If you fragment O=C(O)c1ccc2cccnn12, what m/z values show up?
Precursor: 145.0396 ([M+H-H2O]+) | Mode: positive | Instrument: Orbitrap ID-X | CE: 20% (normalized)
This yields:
90.034 3
117.044 9 C7H5N2+
133.039 2 C7H5N2O+
145.039 100 C8H5N2O+
